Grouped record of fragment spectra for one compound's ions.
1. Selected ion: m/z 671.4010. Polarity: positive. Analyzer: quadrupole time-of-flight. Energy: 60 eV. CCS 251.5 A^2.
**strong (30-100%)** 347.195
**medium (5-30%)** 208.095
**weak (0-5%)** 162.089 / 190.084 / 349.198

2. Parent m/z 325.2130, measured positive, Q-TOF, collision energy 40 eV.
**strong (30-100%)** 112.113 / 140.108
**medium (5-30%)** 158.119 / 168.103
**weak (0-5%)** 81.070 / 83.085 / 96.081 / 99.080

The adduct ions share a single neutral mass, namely 324.2059 from 671.4010 as [2M+Na]+, 324.2057 from 325.2130 as [M+H]+.
{"formula": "C17H28N2O4", "fragments": "from the [2M+Na]+ precursor, 347.195 C17H28N2NaO4+, 208.095 C9H15NNaO3+, 190.084 C9H13NNaO2+, 162.089 C8H13NNaO+", "smiles": "O=C(O)CCC1CCCCN1C(=O)CN1CCCCCCC1=O"}
